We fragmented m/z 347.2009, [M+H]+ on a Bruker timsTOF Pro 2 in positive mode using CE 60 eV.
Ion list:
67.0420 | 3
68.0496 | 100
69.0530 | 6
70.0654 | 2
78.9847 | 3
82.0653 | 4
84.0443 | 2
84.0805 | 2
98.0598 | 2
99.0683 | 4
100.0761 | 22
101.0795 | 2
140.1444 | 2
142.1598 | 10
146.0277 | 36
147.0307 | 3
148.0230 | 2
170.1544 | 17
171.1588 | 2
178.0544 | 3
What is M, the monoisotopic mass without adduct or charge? 346.1926. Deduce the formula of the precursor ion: C16H31N2O4S+. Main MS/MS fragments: 170.1544 C10H20NO+; 146.0277 C5H8NO2S+; 142.1598 C9H20N+; 100.0761 C5H10NO+; 99.0683 C5H9NO+; 82.0653 C5H8N+; 78.9847 CH3O2S+; 68.0496 C4H6N+. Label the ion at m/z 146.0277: C5H8NO2S+. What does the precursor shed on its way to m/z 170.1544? C6H11NO3S. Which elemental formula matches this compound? C16H30N2O4S. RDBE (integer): 3. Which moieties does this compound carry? amide, methoxy, sulfonamide, piperidine, pyrrolidine. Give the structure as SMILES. COC1CC(C(=O)N2CCCC(C(C)(C)C)C2)N(S(C)(=O)=O)C1.
